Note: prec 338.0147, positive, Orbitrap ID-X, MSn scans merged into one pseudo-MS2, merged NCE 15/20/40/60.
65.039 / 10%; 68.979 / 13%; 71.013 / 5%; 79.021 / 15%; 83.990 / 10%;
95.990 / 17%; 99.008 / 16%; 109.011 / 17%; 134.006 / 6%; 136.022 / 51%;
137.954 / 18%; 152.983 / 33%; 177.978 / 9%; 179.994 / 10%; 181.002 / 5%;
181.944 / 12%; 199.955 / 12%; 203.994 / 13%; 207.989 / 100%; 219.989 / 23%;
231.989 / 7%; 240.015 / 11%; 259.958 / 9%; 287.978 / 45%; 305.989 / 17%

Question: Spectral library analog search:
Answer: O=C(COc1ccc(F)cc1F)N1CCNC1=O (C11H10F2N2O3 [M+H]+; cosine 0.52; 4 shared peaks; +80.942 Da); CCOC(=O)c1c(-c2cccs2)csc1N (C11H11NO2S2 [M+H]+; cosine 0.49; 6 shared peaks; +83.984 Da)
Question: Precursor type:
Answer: [M+H]+
Question: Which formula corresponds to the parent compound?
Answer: C14H11NO5S2
Question: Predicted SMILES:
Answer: COC(=O)c1sc(-c2cccs2)cc1NC(=O)C=CC(=O)O
